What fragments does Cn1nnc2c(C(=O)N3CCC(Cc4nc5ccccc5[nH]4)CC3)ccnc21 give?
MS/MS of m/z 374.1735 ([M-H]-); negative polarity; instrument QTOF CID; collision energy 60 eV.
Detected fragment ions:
89.015 <139> 90.023 <285> 91.030 <950> 104.038 <88> 119.024 <91> 130.053 <941>
131.061 <1000> 146.035 <530> 148.052 <390> 157.077 <82> 200.082 <129> 214.135 <150>
CCS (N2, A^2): 206.8
